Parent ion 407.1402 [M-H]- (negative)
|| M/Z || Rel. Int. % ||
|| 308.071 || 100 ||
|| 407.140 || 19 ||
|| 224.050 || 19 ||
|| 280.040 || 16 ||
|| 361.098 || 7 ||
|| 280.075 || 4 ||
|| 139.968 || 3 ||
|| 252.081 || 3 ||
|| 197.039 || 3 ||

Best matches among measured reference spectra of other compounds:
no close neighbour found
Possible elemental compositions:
C14H31F2N2O3PS2 (-1.7 ppm), C18H24N4O5S (+1.8 ppm), C13H25ClN8O3S (+3.9 ppm); 86 CHNOPSFCl formulas within 5 ppm
Formula:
C18H24N4O5S
Putative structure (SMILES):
CCCCn1c(=O)[nH]c2c(C(=O)N3CCC(C(=O)OCC)CC3)snc2c1=O
Instrument:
Orbitrap ID-X
Energy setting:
NCE 45%
